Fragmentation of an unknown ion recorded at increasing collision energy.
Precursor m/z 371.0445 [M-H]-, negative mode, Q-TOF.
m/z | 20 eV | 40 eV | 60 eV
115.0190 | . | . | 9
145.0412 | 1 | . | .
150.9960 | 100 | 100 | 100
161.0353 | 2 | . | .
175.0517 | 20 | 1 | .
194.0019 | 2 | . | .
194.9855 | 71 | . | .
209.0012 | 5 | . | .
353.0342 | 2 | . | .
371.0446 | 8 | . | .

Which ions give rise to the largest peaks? 194.9855 C9H4ClO3-, 175.0517 C9H7N2O2-, 150.9960 C8H4ClO-. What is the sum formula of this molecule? C18H13ClN2O5. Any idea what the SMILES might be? NC(=O)c1ccccc1NC(=O)COC(=O)c1cc2cc(Cl)ccc2o1. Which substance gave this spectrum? [(2-carbamoylphenyl)carbamoyl]methyl 5-chloro-1-benzofuran-2-carboxylate.
